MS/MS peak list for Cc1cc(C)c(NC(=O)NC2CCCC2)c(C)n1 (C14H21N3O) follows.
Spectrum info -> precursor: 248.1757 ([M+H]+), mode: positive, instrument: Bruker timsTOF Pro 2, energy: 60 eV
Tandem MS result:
77.039|34 80.050|37[C5H6N+] 94.065|63[C6H8N+] 108.081|34[C7H10N+] 119.061|33[C7H7N2+] 135.092|100[C8H11N2+] 137.108|31[C8H13N2+] 163.087|84[C9H11N2O+]
